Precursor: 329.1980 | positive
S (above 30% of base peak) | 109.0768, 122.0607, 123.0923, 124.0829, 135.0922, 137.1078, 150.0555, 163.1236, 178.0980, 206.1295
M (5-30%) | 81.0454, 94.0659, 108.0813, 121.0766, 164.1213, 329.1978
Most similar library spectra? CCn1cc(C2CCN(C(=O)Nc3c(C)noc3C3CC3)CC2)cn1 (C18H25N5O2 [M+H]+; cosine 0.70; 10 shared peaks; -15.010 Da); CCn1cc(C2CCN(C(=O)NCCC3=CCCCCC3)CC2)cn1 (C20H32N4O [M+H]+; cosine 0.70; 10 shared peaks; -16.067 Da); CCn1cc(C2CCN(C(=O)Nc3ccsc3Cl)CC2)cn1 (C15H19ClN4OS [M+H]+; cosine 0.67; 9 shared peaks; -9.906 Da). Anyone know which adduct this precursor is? [M+H]+. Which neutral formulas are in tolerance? C15H25FN4O3 (-1.1 ppm), C9H26FN8O2P (+2.1 ppm), C18H24N4O2 (+2.4 ppm), C11H29FN6S2 (+8.6 ppm), C15H25F5N2 (-9.3 ppm); 30 CHNOPSFCl formulas within 10 ppm. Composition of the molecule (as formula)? C18H24N4O2. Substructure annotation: amide; piperidine; pyrazole. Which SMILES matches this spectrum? CCn1nccc1C1CCN(C(=O)c2noc3c2CCCC3)CC1. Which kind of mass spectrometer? Bruker timsTOF Pro 2. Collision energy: 40 eV. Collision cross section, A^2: 188.3.
